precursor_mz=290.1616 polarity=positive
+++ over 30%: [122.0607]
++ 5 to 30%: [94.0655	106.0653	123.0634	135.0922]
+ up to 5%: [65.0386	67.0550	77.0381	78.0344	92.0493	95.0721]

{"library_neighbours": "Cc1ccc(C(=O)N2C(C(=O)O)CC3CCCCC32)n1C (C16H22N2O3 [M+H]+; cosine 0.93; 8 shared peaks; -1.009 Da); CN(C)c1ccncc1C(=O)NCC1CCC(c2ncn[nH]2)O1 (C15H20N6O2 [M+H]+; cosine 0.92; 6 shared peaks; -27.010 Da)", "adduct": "[M+H]+", "neutral_mass": "289.1539", "formula": "C14H19N5O2", "rdbe": "8", "smiles": "COc1ccc(CN2CCOC(c3nncn3C)C2)cn1", "instrument": "Bruker timsTOF Pro 2", "collision_energy": "40 eV", "ccs": "166.8"}
